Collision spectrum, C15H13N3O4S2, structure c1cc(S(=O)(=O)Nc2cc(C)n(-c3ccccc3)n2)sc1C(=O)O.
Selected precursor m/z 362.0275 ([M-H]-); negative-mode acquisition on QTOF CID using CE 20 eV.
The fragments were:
Ion m/z;Height;label
83.998;2;
146.958;20;C4H3O2S2-
157.076;3;C10H9N2-
212.051;3;
254.076;25;
318.037;100;C14H12N3O2S2-
362.026;27;C15H12N3O4S2-
Ion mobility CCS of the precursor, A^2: 246.3
